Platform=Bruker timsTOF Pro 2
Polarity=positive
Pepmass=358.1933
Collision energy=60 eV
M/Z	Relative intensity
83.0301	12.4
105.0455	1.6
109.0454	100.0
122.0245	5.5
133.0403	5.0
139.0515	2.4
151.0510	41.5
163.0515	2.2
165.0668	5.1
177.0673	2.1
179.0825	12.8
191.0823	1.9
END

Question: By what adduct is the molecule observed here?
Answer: [M+H]+
Question: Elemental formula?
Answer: C20H24FN3O2
Question: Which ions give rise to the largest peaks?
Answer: 179.0825 C9H11N2O2+, 151.0510 C7H7N2O2+, 109.0454 C7H6F+
Question: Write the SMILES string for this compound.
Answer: CCOC(=O)c1ccc(N2CCCN(Cc3ccc(F)cc3)CC2)nc1
